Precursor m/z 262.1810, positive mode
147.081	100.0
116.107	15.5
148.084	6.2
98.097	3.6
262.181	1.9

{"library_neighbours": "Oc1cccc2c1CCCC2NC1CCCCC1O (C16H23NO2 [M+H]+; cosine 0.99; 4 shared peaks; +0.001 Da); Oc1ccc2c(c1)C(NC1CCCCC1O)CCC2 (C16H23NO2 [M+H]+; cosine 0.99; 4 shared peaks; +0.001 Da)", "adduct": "[M+H]+", "candidate_formulas": "C13H24FNO3 (-1.1 ppm), C16H23NO2 (+3.2 ppm), C11H24ClN5 (+6.5 ppm), C9H20FN7O (+9.1 ppm), C13H27NO2S (-9.7 ppm); 6 CHNOPSFCl formulas within 10 ppm", "formula": "C16H23NO2", "fragments": "147.081 C10H11O+; 116.107 C6H14NO+; 98.097 C6H12N+", "smiles": "Oc1ccc2c(c1)C(NCC1CCCC1O)CCC2", "instrument": "Bruker timsTOF Pro 2", "collision_energy": "20 eV", "ccs": "165.0"}
